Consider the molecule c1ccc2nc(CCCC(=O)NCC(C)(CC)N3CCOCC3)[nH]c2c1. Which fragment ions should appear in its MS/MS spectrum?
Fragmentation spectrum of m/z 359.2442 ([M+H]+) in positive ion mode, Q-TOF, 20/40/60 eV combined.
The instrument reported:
#MZ | Int. | annotation
145.0767 | 14 | C9H9N2+
159.0925 | 50 | C10H11N2+
187.0874 | 100 | C11H11N2O+
272.1759 | 42 | C16H22N3O+
359.2445 | 53 | C20H31N4O2+
CCS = 187.5
